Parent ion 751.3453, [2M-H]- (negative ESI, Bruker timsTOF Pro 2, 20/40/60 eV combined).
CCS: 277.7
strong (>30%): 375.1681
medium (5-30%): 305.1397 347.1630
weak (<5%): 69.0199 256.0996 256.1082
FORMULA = C19H20N8O
PRECURSOR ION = C38H39N16O2-
FRAGMENTS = 375.1681 C19H19N8O-, 305.1397 C18H17N4O-
NAME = 3-phenyl-N-[1-(propan-2-yl)-1H-pyrazolo[3,4-b]pyridin-5-yl]-2-(1H-1,2,3,4-tetrazol-1-yl)propanamide
SMILES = CC(C)n1ncc2cc(NC(=O)C(Cc3ccccc3)n3cnnn3)cnc21
